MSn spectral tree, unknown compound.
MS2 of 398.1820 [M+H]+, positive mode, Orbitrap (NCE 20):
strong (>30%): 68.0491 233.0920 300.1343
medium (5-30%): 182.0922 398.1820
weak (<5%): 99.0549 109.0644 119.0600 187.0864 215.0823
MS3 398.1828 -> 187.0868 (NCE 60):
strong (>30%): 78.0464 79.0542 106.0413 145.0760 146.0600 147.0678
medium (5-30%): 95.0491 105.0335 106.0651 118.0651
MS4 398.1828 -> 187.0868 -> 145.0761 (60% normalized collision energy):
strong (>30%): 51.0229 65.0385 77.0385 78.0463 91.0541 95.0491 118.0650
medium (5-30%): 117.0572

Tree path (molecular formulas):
C20H24N5O4+ -(C9H13N3O3)-> C11H11N2O+ -(C2H2O)-> C9H9N2+
Q: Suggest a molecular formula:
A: C20H23N5O4
Q: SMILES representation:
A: OC1CC(c2nnc(CC)o2)N(C(=O)C2=NN(c3cccc(C)c3)C(=O)CC2)C1
